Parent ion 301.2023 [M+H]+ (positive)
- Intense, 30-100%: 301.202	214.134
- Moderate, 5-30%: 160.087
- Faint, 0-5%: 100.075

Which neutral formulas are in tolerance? C17H24N4O (0.0 ppm), C14H25FN4O2 (-3.8 ppm), C12H24F4N4 (+4.4 ppm); 6 CHNOPSFCl formulas within 5 ppm
From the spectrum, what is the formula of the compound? C17H24N4O
Candidate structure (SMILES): Cc1nc(N2CCCC(CN3CCOCC3)C2)ccc1C#N
Which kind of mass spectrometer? Orbitrap ID-X
Energy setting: NCE 20
